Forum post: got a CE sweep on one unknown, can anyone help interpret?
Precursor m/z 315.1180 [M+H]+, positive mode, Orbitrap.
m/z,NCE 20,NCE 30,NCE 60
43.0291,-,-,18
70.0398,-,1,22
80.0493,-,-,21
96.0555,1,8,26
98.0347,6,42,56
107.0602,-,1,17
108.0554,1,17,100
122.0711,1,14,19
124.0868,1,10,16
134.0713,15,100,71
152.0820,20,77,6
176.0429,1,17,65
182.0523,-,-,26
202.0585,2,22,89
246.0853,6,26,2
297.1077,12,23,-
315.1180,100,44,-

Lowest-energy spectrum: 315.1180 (C12H14F3N6O+) on top. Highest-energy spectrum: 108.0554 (C5H6N3+) on top.
Formula	C12H13F3N6O
Smiles	FC(F)(F)c1ccnc(NCC2CCC(c3ncn[nH]3)O2)n1
